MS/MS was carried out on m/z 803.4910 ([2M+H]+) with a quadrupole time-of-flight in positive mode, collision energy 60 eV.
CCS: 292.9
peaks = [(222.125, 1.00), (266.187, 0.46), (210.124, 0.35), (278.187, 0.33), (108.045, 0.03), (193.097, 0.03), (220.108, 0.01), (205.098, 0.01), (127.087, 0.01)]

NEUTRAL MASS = 401.2427
FORMULA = C21H31N5O3
FRAGMENTS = 266.187 C14H24N3O2+, 222.125 C11H16N3O2+, 210.124 C10H16N3O2+
GROUPS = amide, lactam, methoxy, pyrazole
SMILES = COCCn1cc(C2C(CNC(=O)c3cccn3C)CC(=O)N2C(C)(C)C)cn1
